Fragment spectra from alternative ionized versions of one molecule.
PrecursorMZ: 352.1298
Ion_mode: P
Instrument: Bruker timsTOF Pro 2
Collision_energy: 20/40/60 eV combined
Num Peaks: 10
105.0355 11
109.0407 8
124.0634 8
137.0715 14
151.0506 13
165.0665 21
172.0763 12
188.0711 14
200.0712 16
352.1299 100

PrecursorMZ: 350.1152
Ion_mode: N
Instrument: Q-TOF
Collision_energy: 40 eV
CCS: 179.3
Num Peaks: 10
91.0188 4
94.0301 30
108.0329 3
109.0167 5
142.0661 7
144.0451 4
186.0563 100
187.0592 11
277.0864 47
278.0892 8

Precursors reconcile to 351.1225 from 352.1298 as [M+H]+, 351.1225 from 350.1152 as [M-H]-.
Question: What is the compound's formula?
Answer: C19H17N3O4
Question: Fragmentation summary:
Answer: from the [M+H]+ precursor, 200.0712 C12H10NO2+, 188.0711 C11H10NO2+, 165.0665 C8H9N2O2+, 151.0506 C7H7N2O2+, 137.0715 C7H9N2O+
Question: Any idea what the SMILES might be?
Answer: COc1ccc(NC(=O)COc2cccc(Oc3ccccn3)c2)cn1
